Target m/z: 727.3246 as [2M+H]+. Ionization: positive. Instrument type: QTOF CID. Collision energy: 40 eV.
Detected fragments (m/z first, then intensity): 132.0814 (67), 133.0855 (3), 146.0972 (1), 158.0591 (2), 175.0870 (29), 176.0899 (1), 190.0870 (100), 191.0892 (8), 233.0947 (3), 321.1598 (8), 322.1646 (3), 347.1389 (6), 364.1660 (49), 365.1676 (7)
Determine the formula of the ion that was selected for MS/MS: C42H43N6O6+. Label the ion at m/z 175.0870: C10H11N2O+. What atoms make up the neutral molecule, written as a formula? C21H21N3O3. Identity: 5-methyl-N-{1-[3-(2-oxo-1,3-oxazolidin-3-yl)phenyl]ethyl}-1H-indole-2-carboxamide. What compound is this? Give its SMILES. Cc1ccc2[nH]c(C(=O)NC(C)c3cccc(N4CCOC4=O)c3)cc2c1.
